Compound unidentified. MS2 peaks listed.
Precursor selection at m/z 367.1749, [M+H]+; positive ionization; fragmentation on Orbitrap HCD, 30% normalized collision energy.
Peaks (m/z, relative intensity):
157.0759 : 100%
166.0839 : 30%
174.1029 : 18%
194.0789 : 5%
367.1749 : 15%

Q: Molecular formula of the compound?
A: C18H21F3N4O
Q: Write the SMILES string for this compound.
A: O=C(NCc1ccccc1-n1cccn1)C1CCCN(CC(F)(F)F)C1
